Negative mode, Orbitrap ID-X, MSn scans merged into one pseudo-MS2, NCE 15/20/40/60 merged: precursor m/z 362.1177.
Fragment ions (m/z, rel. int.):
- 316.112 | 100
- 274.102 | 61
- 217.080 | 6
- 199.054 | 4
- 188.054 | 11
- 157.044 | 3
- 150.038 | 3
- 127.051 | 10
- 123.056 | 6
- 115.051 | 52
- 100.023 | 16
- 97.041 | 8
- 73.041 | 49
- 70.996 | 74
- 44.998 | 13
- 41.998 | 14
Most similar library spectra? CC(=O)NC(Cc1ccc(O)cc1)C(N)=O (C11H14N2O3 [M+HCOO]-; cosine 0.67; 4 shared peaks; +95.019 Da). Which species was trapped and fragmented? [M+HCOO]-. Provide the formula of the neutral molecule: C16H19N3O2S. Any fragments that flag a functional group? 41.998 = cyanate. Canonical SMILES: Cc1nc(-c2ccccc2C)sc1CNC(=O)CNC(C)=O.
